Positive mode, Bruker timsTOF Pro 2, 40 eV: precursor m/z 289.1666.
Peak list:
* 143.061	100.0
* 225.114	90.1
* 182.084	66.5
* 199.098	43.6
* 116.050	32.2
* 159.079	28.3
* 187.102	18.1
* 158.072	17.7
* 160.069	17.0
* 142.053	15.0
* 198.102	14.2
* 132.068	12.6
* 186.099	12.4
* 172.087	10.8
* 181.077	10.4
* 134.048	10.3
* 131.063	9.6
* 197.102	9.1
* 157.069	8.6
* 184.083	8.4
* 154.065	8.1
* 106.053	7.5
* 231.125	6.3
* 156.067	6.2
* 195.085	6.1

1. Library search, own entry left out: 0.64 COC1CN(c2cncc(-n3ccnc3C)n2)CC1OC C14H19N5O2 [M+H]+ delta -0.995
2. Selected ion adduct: [M+H]+
3. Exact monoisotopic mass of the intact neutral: 288.1586
4. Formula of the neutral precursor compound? C15H20N4O2
5. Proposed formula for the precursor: C15H21N4O2+
6. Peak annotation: 225.114 C13H13N4+, 199.098 C11H11N4+, 143.061 C9H7N2+
7. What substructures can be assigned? methoxy; pyridine; pyrrolidine; pyrazole
8. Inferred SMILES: COC1CN(c2cccc(-n3cc(C)cn3)n2)CC1OC
